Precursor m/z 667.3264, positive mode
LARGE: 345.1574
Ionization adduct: [2M+Na]+. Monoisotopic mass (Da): 322.1681. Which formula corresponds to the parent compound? C20H22N2O2. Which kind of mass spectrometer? Bruker timsTOF Pro 2. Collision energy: 20 eV. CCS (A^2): 257.7.
